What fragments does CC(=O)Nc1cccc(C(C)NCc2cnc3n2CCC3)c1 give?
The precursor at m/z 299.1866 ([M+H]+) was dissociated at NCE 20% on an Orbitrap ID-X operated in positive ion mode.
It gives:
low abundance (below 5%): [162.0909 [C10H12NO+]]
less abundant (5-30%): [109.0756 [C6H9N2+]]
abundant (above 30% of base peak): [121.0755 [C7H9N2+] 299.1867 [C17H23N4O+]]
